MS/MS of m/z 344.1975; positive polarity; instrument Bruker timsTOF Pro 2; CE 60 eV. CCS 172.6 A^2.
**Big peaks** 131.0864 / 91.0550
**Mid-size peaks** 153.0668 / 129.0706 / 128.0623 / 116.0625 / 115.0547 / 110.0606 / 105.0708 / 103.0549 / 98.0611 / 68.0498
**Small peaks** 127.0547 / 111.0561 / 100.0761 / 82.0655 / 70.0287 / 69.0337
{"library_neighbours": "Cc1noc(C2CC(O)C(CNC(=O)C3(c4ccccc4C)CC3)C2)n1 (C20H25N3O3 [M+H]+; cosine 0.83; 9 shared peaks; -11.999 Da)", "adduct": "[M+H]+", "neutral_mass": "343.1896", "formula": "C19H25N3O3", "groups": "urea; benzene ring; morpholine", "smiles": "Cc1noc(C)c1CNC(=O)N1CCOC(CCc2ccccc2)C1", "name": "N-[(3,5-dimethyl-1,2-oxazol-4-yl)methyl]-2-(2-phenylethyl)morpholine-4-carboxamide"}
